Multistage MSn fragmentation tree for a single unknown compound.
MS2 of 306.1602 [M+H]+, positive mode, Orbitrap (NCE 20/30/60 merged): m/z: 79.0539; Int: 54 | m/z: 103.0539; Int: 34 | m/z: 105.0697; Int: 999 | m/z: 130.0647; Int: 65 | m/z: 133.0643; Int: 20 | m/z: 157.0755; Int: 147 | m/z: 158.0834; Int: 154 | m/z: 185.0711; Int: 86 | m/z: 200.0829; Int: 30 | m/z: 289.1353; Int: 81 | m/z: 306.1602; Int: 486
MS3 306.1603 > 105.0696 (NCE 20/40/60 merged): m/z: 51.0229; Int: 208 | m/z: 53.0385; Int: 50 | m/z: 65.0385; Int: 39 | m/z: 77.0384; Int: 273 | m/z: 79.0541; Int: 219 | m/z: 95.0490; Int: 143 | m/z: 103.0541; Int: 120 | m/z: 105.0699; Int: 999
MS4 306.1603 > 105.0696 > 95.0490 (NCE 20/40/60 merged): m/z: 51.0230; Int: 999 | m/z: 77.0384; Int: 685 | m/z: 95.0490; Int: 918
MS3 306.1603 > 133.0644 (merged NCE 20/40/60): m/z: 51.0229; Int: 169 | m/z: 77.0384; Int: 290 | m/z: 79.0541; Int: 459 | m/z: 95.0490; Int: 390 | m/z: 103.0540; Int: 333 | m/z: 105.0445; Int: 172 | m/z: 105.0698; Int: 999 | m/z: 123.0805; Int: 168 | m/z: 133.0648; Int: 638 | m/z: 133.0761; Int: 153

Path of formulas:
C19H20N3O+ -(C11H11N3O)-> C8H9+
C19H20N3O+ -(C10H11N3)-> C9H9O+
Question: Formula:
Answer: C19H19N3O
Question: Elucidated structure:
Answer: Cc1ccc(C)c(C(=O)NCc2ccc(-n3ccnc3)cc2)c1
Question: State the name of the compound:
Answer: N-{[4-(1H-IMIDAZOL-1-YL)PHENYL]METHYL}-2,5-DIMETHYLBENZAMIDE
